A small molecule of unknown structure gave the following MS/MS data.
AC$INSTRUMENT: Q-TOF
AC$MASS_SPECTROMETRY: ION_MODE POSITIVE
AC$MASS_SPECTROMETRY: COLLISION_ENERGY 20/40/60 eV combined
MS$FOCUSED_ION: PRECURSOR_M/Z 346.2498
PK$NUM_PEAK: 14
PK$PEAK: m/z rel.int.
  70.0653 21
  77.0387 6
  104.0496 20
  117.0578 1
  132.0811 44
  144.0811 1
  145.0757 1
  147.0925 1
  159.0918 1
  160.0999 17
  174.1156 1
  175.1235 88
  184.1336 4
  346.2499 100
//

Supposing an [M+H]+ ion, M works out to 346.2498 - 1.0073 = 345.2425 Da.
Q: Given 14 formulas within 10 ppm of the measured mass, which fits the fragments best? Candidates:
C13H31N9S +0.6 ppm, 13%
C20H31N3O2 +2.6 ppm, 99%
C13H28FN9O +7.1 ppm, 22%
C15H29F2N7 -7.9 ppm, 22%
C25H31N -9.1 ppm, 45%
m/z 175.1235 -> C11H15N2+ (from C20H31N3O2); no match within C25H31N.
The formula C20H31N3O2 best accounts for the observed fragments, at +2.6 ppm and RDBE 7.
Interpreting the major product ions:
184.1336 C10H18NO2+, loss of C10H14N2
175.1235 C11H15N2+, loss of C9H17NO2
160.0999 C10H12N2+, loss of C10H20NO2
132.0811 C9H10N+, loss of C11H22N2O2
104.0496 C7H6N+, loss of C13H26N2O2
77.0387 C6H5+, loss of C14H27N3O2; phenyl
70.0653 C4H8N+, loss of C16H24N2O2
Structural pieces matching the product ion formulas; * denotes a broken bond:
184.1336 *CCC(=O)N1CCC(COC)CC1
175.1235 *CN1CCN(c2ccccc2)CC1
160.0999 *N1CCN(c2ccccc2)CC1
77.0387 *c1ccccc1
The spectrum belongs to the C20H31N3O2 compound c1(N2CCN(CCC(=O)N3CCC(COC)CC3)CC2)ccccc1.
